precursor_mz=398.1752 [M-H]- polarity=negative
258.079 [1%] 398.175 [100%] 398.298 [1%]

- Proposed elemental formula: C21H26ClN5O
- Instrument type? Orbitrap ID-X
- CE: 20% (normalized)
